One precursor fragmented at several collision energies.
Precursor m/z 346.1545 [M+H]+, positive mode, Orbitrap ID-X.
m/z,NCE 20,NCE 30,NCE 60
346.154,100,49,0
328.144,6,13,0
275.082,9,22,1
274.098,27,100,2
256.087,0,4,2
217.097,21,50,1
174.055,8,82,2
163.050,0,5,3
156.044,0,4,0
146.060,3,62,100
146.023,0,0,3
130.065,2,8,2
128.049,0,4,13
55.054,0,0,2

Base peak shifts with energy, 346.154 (C21H20N3O2+) first, then 146.060 (C9H8NO+) at the top of the ramp.
Formula	C21H19N3O2
Smiles	CCC1COC(c2ccccc2NC(=O)c2ccc3ccccc3n2)=N1
